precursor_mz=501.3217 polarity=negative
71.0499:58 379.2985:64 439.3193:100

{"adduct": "[M-H]-", "neutral_mass": "502.3294", "formula": "C30H46O6", "precursor_ion": "C30H45O6-", "np_class": "Terpenoids / Triterpenoids / Ursane and Taraxastane triterpenoids", "smiles": "CC1CCC2(C(=O)O)CCC3(C)C(=CCC4C5(C)CCC(O)C(C)(C(=O)O)C5CCC43C)C2C1(C)O", "name": "Ilexgenin A", "main_family": "Aquifoliaceae", "instrument": "Orbitrap ID-X", "collision_energy": "NCE 60"}
